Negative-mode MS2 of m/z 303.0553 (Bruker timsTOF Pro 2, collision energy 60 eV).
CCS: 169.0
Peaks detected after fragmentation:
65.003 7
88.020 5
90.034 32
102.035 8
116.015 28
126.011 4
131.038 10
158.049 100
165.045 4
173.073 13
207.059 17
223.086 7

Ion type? [M-H]-
Monoisotopic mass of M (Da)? 304.0615
Elemental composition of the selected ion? C15H12ClN2O3-
For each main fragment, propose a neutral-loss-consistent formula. 126.011 C6H5ClN-; 116.015 C7H2NO-; 102.035 C7H4N-; 90.034 C6H4N-; 88.020 C6H2N-
Looking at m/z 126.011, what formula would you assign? C6H5ClN-
Which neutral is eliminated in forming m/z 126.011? C9H7NO3
Molecular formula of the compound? C15H13ClN2O3
Q: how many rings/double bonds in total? 10
What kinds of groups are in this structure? carboxylic acid, amide, aniline nitrogen, benzene ring, aryl chloride
Tentative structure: CNc1ccccc1C(=O)Nc1ccc(Cl)c(C(=O)O)c1
